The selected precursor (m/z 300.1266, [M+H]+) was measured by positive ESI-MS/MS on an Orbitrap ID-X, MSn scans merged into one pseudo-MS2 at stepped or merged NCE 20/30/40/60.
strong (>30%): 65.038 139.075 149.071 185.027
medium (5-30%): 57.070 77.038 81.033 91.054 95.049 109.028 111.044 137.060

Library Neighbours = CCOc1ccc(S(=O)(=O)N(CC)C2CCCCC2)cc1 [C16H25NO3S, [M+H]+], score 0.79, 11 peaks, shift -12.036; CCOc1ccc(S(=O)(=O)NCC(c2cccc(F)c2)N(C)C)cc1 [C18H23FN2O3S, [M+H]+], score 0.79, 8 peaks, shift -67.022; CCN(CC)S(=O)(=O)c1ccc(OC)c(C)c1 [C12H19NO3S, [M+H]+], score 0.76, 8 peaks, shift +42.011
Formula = C14H21NO4S
Fragments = 185.027 C8H9O3S+; 95.049 C6H7O+; 91.054 C7H7+; 81.033 C5H5O+; 77.038 C6H5+; 65.038 C5H5+; 57.070 C4H9+
Diagnostic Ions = 77.038 = phenyl, 57.070 = butyl cation
Smiles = O=S(=O)(NC(=O)CC(C)(C)C)c1ccc(OCC)cc1
